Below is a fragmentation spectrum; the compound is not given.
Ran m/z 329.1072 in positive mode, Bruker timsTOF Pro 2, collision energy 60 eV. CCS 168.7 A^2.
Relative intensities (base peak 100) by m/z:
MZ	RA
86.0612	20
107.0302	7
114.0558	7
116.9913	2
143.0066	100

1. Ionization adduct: [M+H]+
2. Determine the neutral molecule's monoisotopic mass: 328.0990
3. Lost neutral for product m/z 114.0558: C10H11ClFNO
4. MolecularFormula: C15H18ClFN2O3
5. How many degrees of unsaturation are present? 7
6. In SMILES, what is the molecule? CC(C)(NC(=O)CN1CCOCC1=O)c1cccc(Cl)c1F
